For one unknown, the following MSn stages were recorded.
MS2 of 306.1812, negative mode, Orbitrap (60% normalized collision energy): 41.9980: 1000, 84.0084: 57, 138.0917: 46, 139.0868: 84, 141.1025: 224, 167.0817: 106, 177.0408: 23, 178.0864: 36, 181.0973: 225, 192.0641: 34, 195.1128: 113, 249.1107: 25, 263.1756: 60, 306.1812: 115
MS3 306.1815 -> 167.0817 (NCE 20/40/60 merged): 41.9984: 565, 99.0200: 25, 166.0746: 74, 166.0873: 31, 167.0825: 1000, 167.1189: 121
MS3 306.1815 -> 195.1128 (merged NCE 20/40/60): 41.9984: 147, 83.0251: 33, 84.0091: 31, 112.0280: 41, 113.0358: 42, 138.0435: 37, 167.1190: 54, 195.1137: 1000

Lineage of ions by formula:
C16H24N3O3- -(C8H13NO)-> C8H11N2O2-
C16H24N3O3- -(C6H9NO)-> C10H15N2O2-
What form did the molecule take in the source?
[M-H]-
Deduce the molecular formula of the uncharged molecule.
C16H25N3O3
SMILES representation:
CC1CCCCC12NC(=O)N(CC(=O)NC1CCCC1)C2=O
